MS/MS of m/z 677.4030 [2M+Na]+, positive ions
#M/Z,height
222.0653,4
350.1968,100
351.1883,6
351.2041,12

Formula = C18H25N5O
Smiles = c1ccn(-c2ccccc2CNC(=O)N2CCCC(N(C)C)C2)n1
Instrument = Bruker timsTOF Pro 2
Collision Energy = 20 eV
